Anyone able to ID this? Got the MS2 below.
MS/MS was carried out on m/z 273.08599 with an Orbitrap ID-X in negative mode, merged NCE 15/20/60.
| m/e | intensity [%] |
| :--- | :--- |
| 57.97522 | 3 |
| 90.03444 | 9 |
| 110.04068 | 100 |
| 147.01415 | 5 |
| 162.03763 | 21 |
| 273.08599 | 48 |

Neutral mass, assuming [M-H]-: 273.08599 + 1.0073 = 274.0933 Da.
5 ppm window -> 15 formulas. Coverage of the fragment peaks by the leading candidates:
C12H13F3N2O2 +1.3 ppm, 79%
C15H15FN2S -2.7 ppm, 100%
C10H18N4OS2 +3.9 ppm, 27%
Flag: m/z 57.97522 has no C12H13F3N2O2-derived formula; C15H15FN2S gives CNS-.
Fragment-based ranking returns C15H15FN2S; error = -2.7 ppm, RDBE = 9.
Product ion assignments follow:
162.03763 C9H8NS-, loss of C6H6FN
147.01415 C8H5NS-, loss of C7H9FN
110.04068 C6H5FN-, loss of C9H9NS
90.03444 C6H4N-, loss of C9H10FNS
57.97522 CNS-, loss of C14H14FN
Q: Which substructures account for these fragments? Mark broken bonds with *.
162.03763 *C(=S)NC(C)c1ccccc1
147.01415 *C(=S)NC(*)c1ccccc1
110.04068 *Nc1ccc(F)cc1
90.03444 *Nc1ccc(*)cc1
We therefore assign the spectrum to CC(NC(=S)Nc1ccc(F)cc1)c1ccccc1, a compound of formula C15H15FN2S.
